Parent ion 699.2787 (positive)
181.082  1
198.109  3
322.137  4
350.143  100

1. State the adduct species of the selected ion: [2M+H]+
2. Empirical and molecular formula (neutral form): C16H17F2N5O2
3. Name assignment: 1-(carbamoylmethyl)-N-{[1-(2,6-difluorophenyl)cyclobutyl]methyl}-1H-1,2,3-triazole-4-carboxamide
4. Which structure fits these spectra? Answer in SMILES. NC(=O)Cn1cc(C(=O)NCC2(c3c(F)cccc3F)CCC2)nn1
5. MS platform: Bruker timsTOF Pro 2
6. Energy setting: 20 eV
7. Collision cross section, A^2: 249.2
